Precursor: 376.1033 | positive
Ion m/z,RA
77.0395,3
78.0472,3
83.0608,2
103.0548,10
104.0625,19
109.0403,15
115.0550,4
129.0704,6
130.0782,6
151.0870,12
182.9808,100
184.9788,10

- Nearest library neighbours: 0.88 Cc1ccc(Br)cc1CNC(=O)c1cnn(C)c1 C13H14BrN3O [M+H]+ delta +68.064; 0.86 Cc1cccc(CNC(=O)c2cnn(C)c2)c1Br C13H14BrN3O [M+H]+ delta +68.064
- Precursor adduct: [M+H]+
- Which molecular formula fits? C18H22BrN3O
- Groups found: amide; benzene ring; pyrazole; aryl bromide
- Structure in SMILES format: CC(C)c1cc(C(=O)N2CCCc3c(Br)cccc3C2)n(C)n1
- Which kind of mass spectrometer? Bruker timsTOF Pro 2
- Collision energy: 60 eV
